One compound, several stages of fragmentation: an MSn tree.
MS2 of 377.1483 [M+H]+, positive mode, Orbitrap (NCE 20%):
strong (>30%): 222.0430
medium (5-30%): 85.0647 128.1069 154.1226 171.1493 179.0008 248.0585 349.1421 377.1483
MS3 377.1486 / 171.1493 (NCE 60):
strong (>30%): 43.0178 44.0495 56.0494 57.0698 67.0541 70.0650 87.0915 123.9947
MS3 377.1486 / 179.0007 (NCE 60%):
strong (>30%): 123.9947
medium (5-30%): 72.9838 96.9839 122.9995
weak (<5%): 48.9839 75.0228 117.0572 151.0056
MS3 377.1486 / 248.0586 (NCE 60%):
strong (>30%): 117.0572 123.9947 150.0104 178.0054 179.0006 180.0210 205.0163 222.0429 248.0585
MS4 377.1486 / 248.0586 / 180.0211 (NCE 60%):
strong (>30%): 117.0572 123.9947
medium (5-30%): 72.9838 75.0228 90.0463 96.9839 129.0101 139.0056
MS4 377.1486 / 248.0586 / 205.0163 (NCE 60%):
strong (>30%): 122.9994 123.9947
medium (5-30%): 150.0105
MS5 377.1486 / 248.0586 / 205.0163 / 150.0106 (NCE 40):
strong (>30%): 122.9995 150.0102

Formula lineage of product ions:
C17H22ClN6O2+, minus C8H3ClN4O gives C9H19N2O+
1. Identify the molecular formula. C17H21ClN6O2
2. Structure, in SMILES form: O=C(c1cc(Cl)ccc1-n1cnnn1)N1CCN(CC2CCCO2)CC1
